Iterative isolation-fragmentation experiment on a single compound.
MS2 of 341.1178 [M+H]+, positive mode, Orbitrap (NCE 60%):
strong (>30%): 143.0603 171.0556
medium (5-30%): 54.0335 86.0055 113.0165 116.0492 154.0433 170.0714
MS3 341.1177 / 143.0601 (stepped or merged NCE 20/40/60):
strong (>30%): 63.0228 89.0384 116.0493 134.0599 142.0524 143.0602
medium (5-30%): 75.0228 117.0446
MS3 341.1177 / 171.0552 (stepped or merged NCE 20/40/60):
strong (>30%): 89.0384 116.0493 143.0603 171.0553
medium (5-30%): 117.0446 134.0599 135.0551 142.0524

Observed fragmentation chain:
C16H17N6OS+, minus C7H10N4OS gives C9H7N2+
C16H17N6OS+, minus C6H10N4S gives C10H7N2O+
Based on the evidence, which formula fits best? C16H16N6OS
Proposed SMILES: Cc1nnc(N2CC(NC(=O)c3cccc(-n4cccn4)c3)C2)s1
